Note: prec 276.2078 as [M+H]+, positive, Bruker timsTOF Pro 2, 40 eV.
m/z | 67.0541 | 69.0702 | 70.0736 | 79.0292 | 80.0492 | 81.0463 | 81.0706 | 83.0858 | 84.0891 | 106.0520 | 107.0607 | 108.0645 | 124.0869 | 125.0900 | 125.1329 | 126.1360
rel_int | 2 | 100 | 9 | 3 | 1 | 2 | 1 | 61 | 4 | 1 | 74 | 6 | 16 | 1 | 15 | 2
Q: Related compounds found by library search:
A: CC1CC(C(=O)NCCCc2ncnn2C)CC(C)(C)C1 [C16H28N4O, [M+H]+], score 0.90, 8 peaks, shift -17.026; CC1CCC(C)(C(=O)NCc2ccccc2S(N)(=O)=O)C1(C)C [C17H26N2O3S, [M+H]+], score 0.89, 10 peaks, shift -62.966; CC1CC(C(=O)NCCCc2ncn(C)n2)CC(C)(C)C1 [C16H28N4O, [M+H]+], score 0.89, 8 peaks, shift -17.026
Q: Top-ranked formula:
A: C16H25N3O
Q: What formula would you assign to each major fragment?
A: 125.1329 C9H17+, 124.0869 C6H10N3+, 107.0607 C6H7N2+, 83.0858 C6H11+, 69.0702 C5H9+
Q: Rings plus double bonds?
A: 6
Q: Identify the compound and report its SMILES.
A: CC1CC(C(=O)NC(C)c2cnccn2)CC(C)(C)C1
